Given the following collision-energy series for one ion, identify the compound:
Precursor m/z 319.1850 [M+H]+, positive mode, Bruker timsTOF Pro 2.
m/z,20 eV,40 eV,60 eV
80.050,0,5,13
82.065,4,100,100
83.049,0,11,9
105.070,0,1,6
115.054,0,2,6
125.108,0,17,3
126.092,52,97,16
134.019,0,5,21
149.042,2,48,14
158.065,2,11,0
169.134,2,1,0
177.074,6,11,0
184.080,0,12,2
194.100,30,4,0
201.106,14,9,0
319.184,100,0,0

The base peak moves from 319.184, C18H27N2OS+, at the lowest energy to 82.065, C5H8N+, at the highest.
Fragments: 201.106 C9H17N2OS+; 194.100 C11H16NS+; 184.080 C9H14NOS+; 177.074 C11H13S+; 158.065 C7H12NOS+; 149.042 C9H9S+; 134.019 C8H6S+; 126.092 C7H12NO+
Formula: C18H26N2OS
Name: 1-(2-methyl-3-phenylthiomorpholin-4-yl)-2-(piperidin-4-yl)ethan-1-one
Smiles: CC1SCCN(C(=O)CC2CCNCC2)C1c1ccccc1
